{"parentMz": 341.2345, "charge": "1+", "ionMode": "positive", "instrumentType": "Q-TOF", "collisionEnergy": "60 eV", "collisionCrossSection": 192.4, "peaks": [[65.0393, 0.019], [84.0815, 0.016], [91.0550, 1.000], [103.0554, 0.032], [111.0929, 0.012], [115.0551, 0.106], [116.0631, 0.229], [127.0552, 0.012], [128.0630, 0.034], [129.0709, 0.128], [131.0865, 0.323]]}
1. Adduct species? [M+H]+
2. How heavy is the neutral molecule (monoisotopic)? 340.2263
3. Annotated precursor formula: C20H29N4O+
4. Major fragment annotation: 131.0865 C10H11+; 116.0631 C9H8+; 91.0550 C7H7+
5. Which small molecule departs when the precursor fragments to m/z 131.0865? C10H18N4O
6. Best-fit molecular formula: C20H28N4O
7. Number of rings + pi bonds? 9
8. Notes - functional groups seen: tertiary amine, benzene ring, piperazine
9. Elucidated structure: CCc1noc(C(C)N2CCN(CC(C)=Cc3ccccc3)CC2)n1
